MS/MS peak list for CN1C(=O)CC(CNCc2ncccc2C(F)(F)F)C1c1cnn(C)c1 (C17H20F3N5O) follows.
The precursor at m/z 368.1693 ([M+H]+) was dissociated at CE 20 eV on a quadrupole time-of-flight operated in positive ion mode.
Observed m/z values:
180.1139	6	C9H14N3O+
189.0643	100	C8H8F3N2+
255.0749	13	C12H10F3N2O+
337.1280	62	C16H16F3N4O+
368.1702	9	C17H21F3N5O+
Collision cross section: 182.9
